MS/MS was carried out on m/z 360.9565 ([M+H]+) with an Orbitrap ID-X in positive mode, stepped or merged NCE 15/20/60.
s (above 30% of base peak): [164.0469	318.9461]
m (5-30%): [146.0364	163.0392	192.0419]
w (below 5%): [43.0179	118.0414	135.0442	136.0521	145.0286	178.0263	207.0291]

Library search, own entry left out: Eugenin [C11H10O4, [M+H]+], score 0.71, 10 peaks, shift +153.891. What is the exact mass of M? 359.9495. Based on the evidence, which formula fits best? C12H9IO5. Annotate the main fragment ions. 318.9461 C10H8IO4+, 192.0419 C10H8O4+, 164.0469 C9H8O3+, 163.0392 C9H7O3+, 146.0364 C9H6O2+. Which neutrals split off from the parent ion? C2H2O (ketene) to 318.9461. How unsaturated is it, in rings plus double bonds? 8. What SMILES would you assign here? CC(=O)Oc1cc(O)c(I)c2oc(C)cc(=O)c12.
